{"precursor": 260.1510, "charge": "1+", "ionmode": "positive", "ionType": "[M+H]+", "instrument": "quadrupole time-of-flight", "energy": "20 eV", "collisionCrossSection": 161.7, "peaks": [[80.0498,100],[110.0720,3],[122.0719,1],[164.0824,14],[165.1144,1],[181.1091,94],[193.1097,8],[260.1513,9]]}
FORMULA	C13H17N5O
SMILES	Cn1cc(N2CCC(NCc3cc[nH]c3)C2=O)cn1
